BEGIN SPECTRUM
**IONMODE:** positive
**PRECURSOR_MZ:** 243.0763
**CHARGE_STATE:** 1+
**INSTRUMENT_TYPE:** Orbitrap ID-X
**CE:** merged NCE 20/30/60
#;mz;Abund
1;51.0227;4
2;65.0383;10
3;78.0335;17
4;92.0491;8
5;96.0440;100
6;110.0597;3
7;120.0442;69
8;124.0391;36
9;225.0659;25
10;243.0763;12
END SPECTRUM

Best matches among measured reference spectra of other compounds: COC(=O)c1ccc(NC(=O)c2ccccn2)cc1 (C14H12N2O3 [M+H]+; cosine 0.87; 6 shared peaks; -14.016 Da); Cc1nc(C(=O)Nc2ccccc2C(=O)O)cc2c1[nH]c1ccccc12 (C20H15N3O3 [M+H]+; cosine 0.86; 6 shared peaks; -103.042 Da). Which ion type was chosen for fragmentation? [M+H]+. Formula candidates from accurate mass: C13H10N2O3 (-0.5 ppm), C5H12ClFN6O2 (-1.7 ppm), C8H10F4N2O2 (+4.9 ppm); 12 CHNOPSFCl formulas within 5 ppm. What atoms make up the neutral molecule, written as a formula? C13H10N2O3. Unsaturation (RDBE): 10. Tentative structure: O=C(O)c1ccc(NC(=O)c2ccccn2)cc1. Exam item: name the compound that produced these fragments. 4-(pyridine-2-amido)benzoic acid.
